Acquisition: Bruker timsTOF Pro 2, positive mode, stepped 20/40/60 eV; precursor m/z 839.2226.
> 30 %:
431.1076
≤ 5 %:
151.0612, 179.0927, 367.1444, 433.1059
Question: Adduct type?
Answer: [2M+Na]+
Question: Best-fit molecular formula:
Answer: C19H24N2O4S2
